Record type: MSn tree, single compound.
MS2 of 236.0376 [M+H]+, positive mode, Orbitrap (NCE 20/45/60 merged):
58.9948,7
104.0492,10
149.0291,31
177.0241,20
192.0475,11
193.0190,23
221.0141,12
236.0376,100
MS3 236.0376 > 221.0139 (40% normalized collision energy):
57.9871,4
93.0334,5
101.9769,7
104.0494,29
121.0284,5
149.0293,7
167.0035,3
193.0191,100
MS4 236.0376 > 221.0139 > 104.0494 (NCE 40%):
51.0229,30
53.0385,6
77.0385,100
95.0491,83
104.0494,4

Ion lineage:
C11H10NO3S+ -(CH3)-> C10H7NO3S+
From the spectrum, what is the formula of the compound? C11H9NO3S
Elucidated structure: COc1ccc(-c2ncc(C(=O)O)s2)cc1
